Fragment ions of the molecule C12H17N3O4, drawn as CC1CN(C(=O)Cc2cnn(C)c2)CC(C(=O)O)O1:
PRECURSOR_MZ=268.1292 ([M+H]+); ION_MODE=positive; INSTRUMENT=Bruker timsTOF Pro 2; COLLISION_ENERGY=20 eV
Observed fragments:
```text
72.0814 | 2 (C4H10N+);
95.0607 | 50 (C5H7N2+);
100.0760 | 16 (C5H10NO+);
123.0559 | 15 (C6H7N2O+);
146.0817 | 61 (C6H12NO3+);
222.1224 | 8 (C11H16N3O2+);
268.1291 | 100 (C12H18N3O4+)
```
Collision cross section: 160.2
